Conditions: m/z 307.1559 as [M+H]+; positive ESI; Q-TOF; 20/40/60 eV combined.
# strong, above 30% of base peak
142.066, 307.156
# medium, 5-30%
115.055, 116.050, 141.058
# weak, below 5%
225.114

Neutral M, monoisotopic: 306.1481. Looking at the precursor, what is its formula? C18H19N4O+. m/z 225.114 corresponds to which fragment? C13H13N4+. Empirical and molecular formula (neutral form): C18H18N4O. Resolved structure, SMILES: O=C(Nc1ccn(Cc2cccc3cccnc23)n1)C1CCC1.
